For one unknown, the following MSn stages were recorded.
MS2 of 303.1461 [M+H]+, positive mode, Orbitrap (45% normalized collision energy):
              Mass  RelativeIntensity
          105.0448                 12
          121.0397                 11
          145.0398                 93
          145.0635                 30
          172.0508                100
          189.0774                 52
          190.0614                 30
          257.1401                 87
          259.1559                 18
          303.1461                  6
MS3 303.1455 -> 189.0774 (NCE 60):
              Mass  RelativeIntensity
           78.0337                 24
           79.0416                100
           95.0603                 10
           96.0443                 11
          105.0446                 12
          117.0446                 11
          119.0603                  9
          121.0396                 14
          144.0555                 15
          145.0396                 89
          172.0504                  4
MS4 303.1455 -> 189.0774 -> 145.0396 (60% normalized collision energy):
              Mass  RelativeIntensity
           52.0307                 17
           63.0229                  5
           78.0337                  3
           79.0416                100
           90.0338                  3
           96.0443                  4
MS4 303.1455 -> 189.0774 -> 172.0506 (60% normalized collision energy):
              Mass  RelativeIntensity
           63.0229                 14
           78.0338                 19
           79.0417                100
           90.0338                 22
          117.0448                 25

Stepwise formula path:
C15H19N4O3+ -(C6H10O2)-> C9H9N4O+ -(CH4N2)-> C8H5N2O+
C15H19N4O3+ -(C6H10O2)-> C9H9N4O+ -(H3N)-> C9H6N3O+
1. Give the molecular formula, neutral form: C15H18N4O3
2. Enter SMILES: CCC(C)C(NC(=O)c1cnn(-c2cccnc2)c1)C(=O)O
